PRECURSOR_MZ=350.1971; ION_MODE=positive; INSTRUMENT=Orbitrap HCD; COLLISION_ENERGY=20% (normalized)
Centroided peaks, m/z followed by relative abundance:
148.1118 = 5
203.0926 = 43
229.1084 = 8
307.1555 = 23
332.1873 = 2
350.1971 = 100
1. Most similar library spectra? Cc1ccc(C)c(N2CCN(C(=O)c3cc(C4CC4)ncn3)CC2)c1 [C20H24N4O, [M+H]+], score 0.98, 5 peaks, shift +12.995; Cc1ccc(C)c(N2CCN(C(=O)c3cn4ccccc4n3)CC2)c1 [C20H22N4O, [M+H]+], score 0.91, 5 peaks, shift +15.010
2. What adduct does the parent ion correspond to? [M+H]+
3. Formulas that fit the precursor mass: C20H31NS2 (+0.1 ppm), C20H23N5O (-1.3 ppm), C17H32FNOS2 (-3.2 ppm); 13 CHNOPSFCl formulas within 5 ppm
4. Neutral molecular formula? C20H23N5O
5. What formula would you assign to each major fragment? 307.1555 C18H19N4O+; 229.1084 C12H13N4O+; 203.0926 C10H11N4O+; 148.1118 C10H14N+
6. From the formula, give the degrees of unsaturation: 12
7. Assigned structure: n12nccc1nc(C(=O)N1CCN(c3cc(C)ccc3C)CC1)cc2C
8. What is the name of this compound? 1-(2,5-DIMETHYLPHENYL)-4-{7-METHYLPYRAZOLO[1,5-A]PYRIMIDINE-5-CARBONYL}PIPERAZINE
